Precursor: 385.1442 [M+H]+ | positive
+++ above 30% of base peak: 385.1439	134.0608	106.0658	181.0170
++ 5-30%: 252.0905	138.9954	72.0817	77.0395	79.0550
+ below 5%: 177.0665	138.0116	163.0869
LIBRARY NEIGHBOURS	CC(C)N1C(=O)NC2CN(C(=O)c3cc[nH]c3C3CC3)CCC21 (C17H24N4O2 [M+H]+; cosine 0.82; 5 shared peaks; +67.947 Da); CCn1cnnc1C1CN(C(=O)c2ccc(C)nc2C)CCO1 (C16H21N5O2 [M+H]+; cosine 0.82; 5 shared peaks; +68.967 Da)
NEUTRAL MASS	384.1353
CANDIDATE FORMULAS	C20H21ClN4O2 (+4.2 ppm), C11H22F5N4O3P (+5.1 ppm), C10H24F4N6OS2 (-5.2 ppm); 130 CHNOPSFCl formulas within 10 ppm
FORMULA	C20H21ClN4O2
FRAGMENTS	252.0905 C12H15ClN3O+; 181.0170 C8H6ClN2O+; 134.0608 C8H8NO+; 106.0658 C7H8N+; 79.0550 C6H7+; 77.0395 C6H5+; 72.0817 C4H10N+
DIAGNOSTIC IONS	77.0395 = phenyl
SMILES	Cc1ccncc1CC(=O)N(Cc1nnc(-c2ccccc2Cl)o1)C(C)C
INSTRUMENT	Bruker timsTOF Pro 2
COLLISION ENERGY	stepped 20/40/60 eV
CCS	194.4
